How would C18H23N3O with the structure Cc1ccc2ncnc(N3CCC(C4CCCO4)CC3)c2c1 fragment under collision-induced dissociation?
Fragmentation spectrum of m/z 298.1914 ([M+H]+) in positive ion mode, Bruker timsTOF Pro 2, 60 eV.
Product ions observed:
91.054 19 C7H7+
118.065 23
143.061 27 C9H7N2+
144.068 24 C9H8N2+
145.076 54 C9H9N2+
157.064 36
159.091 12
160.087 16 C9H10N3+
172.087 100 C10H10N3+
184.088 19 C11H10N3+
186.102 16 C11H12N3+
226.134 22 C14H16N3+
